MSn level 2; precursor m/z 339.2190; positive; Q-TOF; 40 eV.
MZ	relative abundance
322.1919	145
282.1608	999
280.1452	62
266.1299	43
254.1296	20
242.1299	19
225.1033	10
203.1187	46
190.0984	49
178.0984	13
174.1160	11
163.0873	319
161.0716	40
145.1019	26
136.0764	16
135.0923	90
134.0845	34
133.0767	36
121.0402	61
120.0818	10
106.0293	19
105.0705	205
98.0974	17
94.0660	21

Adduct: [M+H]+. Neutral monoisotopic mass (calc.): 338.2107. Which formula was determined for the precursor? C20H27N4O+. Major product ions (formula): 322.1919 C20H24N3O+; 282.1608 C17H20N3O+; 280.1452 C17H18N3O+; 190.0984 C10H12N3O+; 163.0873 C9H11N2O+; 135.0923 C8H11N2+; 121.0402 C6H5N2O+; 105.0705 C8H9+. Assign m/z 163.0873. C9H11N2O+. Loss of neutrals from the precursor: H3N (ammonia) to 322.1919. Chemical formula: C20H26N4O. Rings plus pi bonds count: 10. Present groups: amide, secondary amine, benzene ring, pyridine, piperazine. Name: 6-[(3R,5S)-3,5-dimethylpiperazin-1-yl]-N-[(3-methylphenyl)methyl]pyridine-3-carboxamide. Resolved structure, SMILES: Cc1cccc(CNC(=O)c2ccc(N3CC(C)NC(C)C3)nc2)c1.
